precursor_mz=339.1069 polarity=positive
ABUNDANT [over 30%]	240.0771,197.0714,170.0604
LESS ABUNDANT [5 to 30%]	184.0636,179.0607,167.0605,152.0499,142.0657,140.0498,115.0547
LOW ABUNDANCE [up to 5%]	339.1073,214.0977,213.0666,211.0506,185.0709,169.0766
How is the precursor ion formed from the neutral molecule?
[M+H]+
Candidate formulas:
C12H22F4O2S2 (-0.3 ppm), C15H13F3N4O2 (+1.7 ppm), C12H17ClF6N2 (+3.5 ppm); 87 CHNOPSFCl formulas within 10 ppm
Formula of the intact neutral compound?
C15H13F3N4O2
Major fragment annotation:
240.0771 C13H10N3O2+; 197.0714 C12H9N2O+; 179.0607 C12H7N2+; 170.0604 C11H8NO+; 152.0499 C11H6N+
SMILES:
FC(F)(F)CNC(=O)N1CC(C#N)C2(C1)C(=O)Nc1ccccc12
Name:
4'-cyano-2-oxo-N-(2,2,2-trifluoroethyl)-1,2-dihydrospiro[indole-3,3'-pyrrolidine]-1'-carboxamide
Instrument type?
Bruker timsTOF Pro 2
Which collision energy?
20/40/60 eV combined
CCS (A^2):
170.6
